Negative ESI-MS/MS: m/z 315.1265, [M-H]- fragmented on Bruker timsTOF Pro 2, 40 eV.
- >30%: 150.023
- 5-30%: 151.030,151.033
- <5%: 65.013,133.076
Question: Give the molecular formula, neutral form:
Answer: C16H17FN4O2
Question: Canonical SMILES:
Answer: Cn1ccnc1C1OCCCC1Nc1nc2cc(F)ccc2o1
